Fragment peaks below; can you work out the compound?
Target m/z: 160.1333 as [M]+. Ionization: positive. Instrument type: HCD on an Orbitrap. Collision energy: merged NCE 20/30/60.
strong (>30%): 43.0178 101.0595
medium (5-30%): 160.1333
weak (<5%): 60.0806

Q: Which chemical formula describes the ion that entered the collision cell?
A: C8H18NO2+
Q: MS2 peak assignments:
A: 101.0595 C5H9O2+; 60.0806 C3H10N+; 43.0178 C2H3O+
Q: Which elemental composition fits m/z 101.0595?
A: C5H9O2+
Q: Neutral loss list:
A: C3H9N (trimethylamine) to 101.0595
Q: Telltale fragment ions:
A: 60.0806 = protonated trimethylamine
Q: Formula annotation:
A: C8H18NO2+
Q: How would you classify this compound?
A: Organonitrogen compounds / Quaternary ammonium salts
Q: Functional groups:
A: ester, quaternary ammonium
Q: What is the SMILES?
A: CC(=O)OC(C)C[N+](C)(C)C
Q: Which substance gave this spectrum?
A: CAS-62-51-1
